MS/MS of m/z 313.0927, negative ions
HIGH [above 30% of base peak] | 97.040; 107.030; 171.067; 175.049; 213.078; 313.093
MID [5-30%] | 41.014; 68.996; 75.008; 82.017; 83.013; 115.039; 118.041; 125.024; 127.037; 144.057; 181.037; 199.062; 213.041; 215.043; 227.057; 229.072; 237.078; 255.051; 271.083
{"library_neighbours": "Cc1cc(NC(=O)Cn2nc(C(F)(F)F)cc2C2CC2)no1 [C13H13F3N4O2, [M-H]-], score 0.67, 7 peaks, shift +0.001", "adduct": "[M-H]-", "formula": "C15H14N4O4", "fragments": "171.067 C9H7N4-; 118.041 C6H4N3-; 83.013 C4H3O2-", "groups": "amide; pyridine", "smiles": "Cc1cc(=O)c(OCC(=O)NCc2nnc3ccccn23)co1", "instrument": "Orbitrap ID-X, MSn scans merged into one pseudo-MS2", "collision_energy": "merged NCE 20/30/40/60"}
